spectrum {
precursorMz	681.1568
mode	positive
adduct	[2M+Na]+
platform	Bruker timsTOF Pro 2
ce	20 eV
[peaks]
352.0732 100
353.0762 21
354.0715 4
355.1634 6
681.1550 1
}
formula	C16H15N3O3S
